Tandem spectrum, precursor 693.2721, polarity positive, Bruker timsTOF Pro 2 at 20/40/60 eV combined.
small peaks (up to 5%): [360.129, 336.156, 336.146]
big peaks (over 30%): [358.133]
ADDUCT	[2M+Na]+
NEUTRAL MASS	335.1416
FORMULA	C15H21N5O2S
SMILES	O=S(=O)(c1cccnc1)N1CCCC(c2nncn2C(C)C)C1
